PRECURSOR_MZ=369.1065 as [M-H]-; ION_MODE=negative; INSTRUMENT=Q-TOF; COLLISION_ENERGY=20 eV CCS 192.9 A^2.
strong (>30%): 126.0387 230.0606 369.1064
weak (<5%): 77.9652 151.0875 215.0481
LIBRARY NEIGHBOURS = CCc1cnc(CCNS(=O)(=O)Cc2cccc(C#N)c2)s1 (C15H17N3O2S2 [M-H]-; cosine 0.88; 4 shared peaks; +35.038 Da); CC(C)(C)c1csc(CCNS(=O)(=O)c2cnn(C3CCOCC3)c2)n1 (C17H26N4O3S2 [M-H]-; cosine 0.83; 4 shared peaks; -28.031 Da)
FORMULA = C15H22N4O3S2
PRECURSOR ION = C15H21N4O3S2-
GROUPS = sulfonamide; pyrazole; thiazole
SMILES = Cc1csc(C(C)CNS(=O)(=O)c2cnn(C3CCOCC3)c2)n1
NAME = N-[2-(4-methyl-1,3-thiazol-2-yl)propyl]-1-(oxan-4-yl)-1H-pyrazole-4-sulfonamide
